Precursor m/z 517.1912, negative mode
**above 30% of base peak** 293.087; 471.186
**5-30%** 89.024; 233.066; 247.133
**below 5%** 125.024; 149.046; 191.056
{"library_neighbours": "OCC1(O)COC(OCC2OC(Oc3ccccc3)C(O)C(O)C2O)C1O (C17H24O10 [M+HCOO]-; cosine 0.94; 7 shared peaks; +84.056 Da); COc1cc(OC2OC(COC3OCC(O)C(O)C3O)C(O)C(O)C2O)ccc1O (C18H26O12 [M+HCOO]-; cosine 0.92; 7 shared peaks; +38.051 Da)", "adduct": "[M+HCOO]-", "formula": "C22H32O11", "neutral_losses": "CH2O2 (formic acid from the adduct) to 471.186", "class": "Organic oxygen compounds > Organooxygen compounds > Carbohydrates and carbohydrate conjugates", "smiles": "CC(C)=CCc1cc(OC2OC(COC3OCC(O)(CO)C3O)C(O)C(O)C2O)ccc1O", "instrument": "Orbitrap ID-X", "collision_energy": "NCE 15%"}
